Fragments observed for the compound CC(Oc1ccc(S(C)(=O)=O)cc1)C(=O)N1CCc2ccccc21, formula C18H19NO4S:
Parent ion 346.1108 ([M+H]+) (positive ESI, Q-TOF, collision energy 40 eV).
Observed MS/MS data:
- faint, <5%: 91.054
- moderate, 5-30%: 118.065; 120.057; 131.073; 174.091; 175.099
- intense, >30%: 119.073; 146.097
